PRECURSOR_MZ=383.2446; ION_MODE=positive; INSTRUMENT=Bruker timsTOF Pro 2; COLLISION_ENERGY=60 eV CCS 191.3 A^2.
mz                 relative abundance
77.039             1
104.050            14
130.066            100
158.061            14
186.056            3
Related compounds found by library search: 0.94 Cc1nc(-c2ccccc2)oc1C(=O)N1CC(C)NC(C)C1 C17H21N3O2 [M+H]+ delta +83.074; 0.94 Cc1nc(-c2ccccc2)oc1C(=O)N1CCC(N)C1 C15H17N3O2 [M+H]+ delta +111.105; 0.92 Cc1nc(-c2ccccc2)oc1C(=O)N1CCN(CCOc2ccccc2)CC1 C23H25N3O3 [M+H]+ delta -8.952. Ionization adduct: [M+H]+. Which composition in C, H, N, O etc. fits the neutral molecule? C22H30N4O2. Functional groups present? amide; tertiary amine; benzene ring; piperidine; piperazine. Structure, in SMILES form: Cc1nc(-c2ccccc2)oc1C(=O)N1CCC(CN2CCN(C)CC2)CC1. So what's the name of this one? 1-methyl-4-{[1-(4-methyl-2-phenyl-1,3-oxazole-5-carbonyl)piperidin-4-yl]methyl}piperazine.
